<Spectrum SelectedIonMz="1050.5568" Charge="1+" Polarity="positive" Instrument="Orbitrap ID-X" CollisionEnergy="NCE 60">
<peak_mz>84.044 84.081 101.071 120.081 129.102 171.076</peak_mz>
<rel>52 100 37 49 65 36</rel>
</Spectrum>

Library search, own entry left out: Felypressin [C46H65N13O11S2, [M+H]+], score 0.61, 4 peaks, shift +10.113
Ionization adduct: [M+H]+
Neutral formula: C46H75N13O15
Which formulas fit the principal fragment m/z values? 171.076 C7H11N2O3+; 129.102 C6H13N2O+; 120.081 C8H10N+; 84.081 C5H10N+; 84.044 C4H6NO+
What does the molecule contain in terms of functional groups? carboxylic acid; amide; alcohol; primary amine; benzene ring
Output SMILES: O=C(NC(C)C(=O)NC(CCCCN)C(=O)O)C(C)NC(=O)C(NC(=O)C(CCCCN)NC(=O)C(CO)NC(=O)C(Cc1ccccc1)NC(=O)C(CCC(N)=O)NC(=O)C(C)NC(=O)CNC(C)=O)C(C)O
